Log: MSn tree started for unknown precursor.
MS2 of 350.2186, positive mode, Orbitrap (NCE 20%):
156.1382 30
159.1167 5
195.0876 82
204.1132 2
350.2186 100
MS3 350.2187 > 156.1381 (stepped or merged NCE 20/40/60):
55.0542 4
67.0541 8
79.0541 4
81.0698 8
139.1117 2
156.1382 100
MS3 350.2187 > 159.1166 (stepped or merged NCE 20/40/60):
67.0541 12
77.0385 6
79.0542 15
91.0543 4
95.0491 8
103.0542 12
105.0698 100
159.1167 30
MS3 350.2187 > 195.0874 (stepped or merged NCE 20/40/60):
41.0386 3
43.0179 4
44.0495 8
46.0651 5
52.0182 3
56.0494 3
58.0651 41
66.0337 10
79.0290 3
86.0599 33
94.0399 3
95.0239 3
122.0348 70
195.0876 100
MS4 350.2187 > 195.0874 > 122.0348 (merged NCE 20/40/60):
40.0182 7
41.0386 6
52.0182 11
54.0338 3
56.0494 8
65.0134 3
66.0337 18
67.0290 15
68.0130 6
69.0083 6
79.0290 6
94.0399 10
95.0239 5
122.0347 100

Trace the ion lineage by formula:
C17H28N5O3+ -(C8H10N4O2)-> C9H18NO+
C17H28N5O3+ -(C9H17NO)-> C8H11N4O2+ -(C3H7NO)-> C5H4N3O+
adduct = [M+H]+
formula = C17H27N5O3
smiles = CN(C)C(=O)Cn1ccc(NC(=O)N2CCC3(CCOCC3)CC2)n1
